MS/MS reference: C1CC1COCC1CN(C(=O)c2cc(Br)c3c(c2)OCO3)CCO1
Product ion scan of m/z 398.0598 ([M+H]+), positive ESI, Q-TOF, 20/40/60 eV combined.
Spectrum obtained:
(142.949 14)
(198.939 21)
(226.934 100)
(326.002 5)
(344.013 44)
(398.060 21)
